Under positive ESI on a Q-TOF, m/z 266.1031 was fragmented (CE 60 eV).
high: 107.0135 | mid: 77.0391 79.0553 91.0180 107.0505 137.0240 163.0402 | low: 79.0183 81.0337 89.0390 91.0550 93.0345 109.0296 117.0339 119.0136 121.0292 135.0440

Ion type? [M+H]+
What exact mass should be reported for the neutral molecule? 265.0950
Precursor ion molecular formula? C13H16NO5+
Fragment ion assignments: 163.0402 C9H7O3+; 107.0505 C7H7O+; 107.0135 C6H3O2+; 79.0553 C6H7+; 77.0391 C6H5+
Propose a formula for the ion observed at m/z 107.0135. C6H3O2+
Which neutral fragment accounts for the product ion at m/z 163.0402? C4H9NO2
Diagnostic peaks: 77.0391 = phenyl
Molecular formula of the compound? C13H15NO5
Unsaturation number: 7
Functional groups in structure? carboxylic acid; amide; benzene ring
Which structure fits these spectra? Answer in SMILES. O=C(O)CCCNC(=O)c1cccc2c1OCCO2
